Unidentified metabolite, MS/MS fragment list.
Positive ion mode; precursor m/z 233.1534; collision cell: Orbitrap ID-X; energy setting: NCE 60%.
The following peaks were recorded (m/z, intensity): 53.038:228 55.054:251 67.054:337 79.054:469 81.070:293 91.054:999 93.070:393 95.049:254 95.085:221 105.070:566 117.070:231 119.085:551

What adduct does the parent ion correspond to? [M+H-H2O]+. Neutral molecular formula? C15H22O3. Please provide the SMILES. O1C(=O)C(C)=CCC1C(C)=CCCC(C)(O)C=C.
